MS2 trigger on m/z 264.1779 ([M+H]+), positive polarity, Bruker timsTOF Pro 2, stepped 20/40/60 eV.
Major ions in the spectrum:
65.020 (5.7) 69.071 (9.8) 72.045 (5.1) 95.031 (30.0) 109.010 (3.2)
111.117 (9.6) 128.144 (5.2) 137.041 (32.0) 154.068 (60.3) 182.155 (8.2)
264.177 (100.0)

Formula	C13H23F2NO2
Smiles	CC1CCC(NC(=O)CCOCC(F)F)CC1C
